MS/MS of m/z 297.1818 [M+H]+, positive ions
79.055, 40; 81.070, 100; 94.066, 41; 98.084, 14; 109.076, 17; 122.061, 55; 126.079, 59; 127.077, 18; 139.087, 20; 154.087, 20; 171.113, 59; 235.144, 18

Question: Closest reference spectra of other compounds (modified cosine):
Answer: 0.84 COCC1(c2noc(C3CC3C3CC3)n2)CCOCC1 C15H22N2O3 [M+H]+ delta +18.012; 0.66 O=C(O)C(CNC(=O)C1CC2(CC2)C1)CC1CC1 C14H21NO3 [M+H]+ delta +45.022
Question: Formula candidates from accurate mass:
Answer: C18H23F3 (-2.2 ppm), C15H24N2O4 (+3.1 ppm), C10H22F2N6O2 (-9.1 ppm); 21 CHNOPSFCl formulas within 10 ppm
Question: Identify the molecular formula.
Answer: C15H24N2O4
Question: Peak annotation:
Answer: 171.113 C8H15N2O2+; 126.079 C6H10N2O+; 81.070 C6H9+
Question: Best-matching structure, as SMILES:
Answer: COCC1(c2noc(C3CCCOCC3)n2)CCOCC1
Question: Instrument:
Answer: Bruker timsTOF Pro 2
Question: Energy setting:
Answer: 40 eV
